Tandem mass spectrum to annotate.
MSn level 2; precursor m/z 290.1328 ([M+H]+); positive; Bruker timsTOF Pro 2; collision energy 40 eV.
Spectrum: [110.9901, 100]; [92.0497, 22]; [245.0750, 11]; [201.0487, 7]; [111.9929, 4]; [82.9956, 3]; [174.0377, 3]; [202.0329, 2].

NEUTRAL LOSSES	C2H7N (dimethylamine or ethylamine) to 245.0750
FORMULA	C15H19N3OS
SMILES	CN(C)CCN(Cc1ccccn1)C(=O)c1ccsc1
NAME	N-[2-(dimethylamino)ethyl]-N-[(pyridin-2-yl)methyl]thiophene-3-carboxamide
